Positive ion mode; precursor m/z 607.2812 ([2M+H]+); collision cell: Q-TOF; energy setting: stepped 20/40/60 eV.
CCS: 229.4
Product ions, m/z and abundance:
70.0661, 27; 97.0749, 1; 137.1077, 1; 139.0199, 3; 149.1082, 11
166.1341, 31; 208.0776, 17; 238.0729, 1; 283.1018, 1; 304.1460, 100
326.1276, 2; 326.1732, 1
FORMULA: C16H18FN3O2
FRAGMENTS: 304.1460 C16H19FN3O2+, 166.1341 C9H16N3+, 70.0661 C4H8N+
SMILES: Cc1c(C2CCCN2C(=O)c2c(O)cccc2F)cnn1C
